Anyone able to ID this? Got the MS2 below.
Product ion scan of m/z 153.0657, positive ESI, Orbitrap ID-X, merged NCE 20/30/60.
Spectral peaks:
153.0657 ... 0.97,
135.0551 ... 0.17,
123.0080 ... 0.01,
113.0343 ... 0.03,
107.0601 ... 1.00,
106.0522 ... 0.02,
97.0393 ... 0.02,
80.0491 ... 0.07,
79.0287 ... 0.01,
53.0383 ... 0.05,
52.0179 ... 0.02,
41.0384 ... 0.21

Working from [M+H]+: M = 153.0657 - 1.0073 = 152.0584 Da.
Only C7H8N2O2 fits within 5 ppm (-1.0 ppm, RDBE 5).
Fragment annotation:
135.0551 C7H7N2O+, loss of water (H2O)
107.0601 C6H7N2+, loss of formic acid (or H2O + CO) (CH2O2)
41.0384 C3H5+, loss of C4H4N2O2
ID: C=CCn1ccnc1C(=O)O  FORMULA: C7H8N2O2
